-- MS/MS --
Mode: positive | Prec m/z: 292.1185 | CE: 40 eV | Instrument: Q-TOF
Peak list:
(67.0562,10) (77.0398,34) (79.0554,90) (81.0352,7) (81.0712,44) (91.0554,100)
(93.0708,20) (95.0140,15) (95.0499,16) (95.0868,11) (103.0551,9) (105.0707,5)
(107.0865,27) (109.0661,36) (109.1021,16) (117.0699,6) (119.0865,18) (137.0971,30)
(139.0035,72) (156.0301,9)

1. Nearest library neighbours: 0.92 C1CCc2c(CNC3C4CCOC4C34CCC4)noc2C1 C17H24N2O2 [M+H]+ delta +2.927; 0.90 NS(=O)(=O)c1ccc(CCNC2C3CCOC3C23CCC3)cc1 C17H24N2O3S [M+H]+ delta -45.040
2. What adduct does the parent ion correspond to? [M+H]+
3. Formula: C15H17NO5
4. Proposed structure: O=C(O)c1ccc(C(=O)NC2C3CCOC3C23CCC3)o1
